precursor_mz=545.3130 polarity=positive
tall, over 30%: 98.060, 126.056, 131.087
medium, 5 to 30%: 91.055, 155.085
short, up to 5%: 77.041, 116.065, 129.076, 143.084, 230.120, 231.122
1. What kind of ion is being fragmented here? [2M+H]+
2. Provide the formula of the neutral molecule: C16H20N2O2
3. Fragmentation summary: 131.087 C10H11+, 126.056 C6H8NO2+, 98.060 C5H8NO+, 91.055 C7H7+
4. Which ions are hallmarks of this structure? 91.055 = benzyl/tropylium
5. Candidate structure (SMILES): CN1CC(C(=O)NCC2CC2c2ccccc2)CC1=O
6. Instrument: Bruker timsTOF Pro 2
7. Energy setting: 60 eV
8. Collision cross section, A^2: 228.9
